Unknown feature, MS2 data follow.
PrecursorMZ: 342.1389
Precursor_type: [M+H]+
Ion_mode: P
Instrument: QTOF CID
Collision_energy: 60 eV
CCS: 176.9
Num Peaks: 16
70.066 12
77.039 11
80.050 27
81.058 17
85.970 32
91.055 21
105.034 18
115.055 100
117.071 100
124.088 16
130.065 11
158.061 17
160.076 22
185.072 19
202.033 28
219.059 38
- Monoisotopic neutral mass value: 341.1310
- Which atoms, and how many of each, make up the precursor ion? C17H20N5OS+
- What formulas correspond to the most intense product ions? 219.059 C11H11N2OS+, 202.033 C11H8NOS+, 185.072 C11H9N2O+
- Determine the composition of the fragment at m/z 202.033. C11H8NOS+
- What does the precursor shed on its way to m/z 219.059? C6H9N3
- Any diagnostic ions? 77.039 = phenyl
- Deduce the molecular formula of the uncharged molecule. C17H19N5OS
- RDBE: 11
- Moieties: thioether, benzene ring, pyrimidine
- Proposed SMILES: Cc1c(-c2ccccc2)[nH]c(SCc2n[nH]c(C(C)C)n2)nc1=O
